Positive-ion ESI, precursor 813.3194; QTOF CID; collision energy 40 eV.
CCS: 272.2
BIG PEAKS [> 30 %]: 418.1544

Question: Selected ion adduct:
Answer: [2M+Na]+
Question: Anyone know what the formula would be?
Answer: C22H22FN3O3
